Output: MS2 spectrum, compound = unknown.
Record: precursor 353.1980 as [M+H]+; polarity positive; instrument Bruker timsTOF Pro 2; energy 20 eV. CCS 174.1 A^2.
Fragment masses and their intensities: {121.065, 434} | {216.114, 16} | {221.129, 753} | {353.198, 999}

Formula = C20H24N4O2
Groups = methoxy; urea; benzene ring; imidazole
Name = 1-[(4-methoxyphenyl)methyl]-3-[3-(2-methyl-1H-1,3-benzodiazol-1-yl)propyl]urea
Smiles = COc1ccc(CNC(=O)NCCCn2c(C)nc3ccccc32)cc1
